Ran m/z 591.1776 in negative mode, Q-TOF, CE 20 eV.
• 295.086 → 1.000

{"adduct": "[2M-H]-", "formula": "C14H17ClN2O3", "precursor_ion": "C28H33Cl2N4O6-"}
